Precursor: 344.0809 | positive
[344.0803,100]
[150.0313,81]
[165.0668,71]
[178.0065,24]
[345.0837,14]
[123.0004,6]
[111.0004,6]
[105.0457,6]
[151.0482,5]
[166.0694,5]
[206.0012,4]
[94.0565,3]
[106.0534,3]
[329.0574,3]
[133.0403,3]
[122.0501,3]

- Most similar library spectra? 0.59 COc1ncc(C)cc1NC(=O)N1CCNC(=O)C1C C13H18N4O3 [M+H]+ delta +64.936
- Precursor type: [M+H]+
- Neutral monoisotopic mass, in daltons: 343.0724
- Candidate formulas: C10H19ClF4NO3P (+2.6 ppm), C8H19ClN7O2PS (-3.2 ppm), C17H14ClN3O3 (+3.7 ppm), C13H15F5NO2P (-7.1 ppm), C14H15ClF5NO (-7.6 ppm); 90 CHNOPSFCl formulas within 10 ppm
- Top-ranked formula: C17H14ClN3O3
- Precursor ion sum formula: C17H15ClN3O3+
- Any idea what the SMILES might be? COc1ncc(C)cc1NC(=O)c1cc(-c2cccc(Cl)c2)no1
- Instrument: Bruker timsTOF Pro 2
- Energy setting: stepped 20/40/60 eV
- CCS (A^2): 190.8
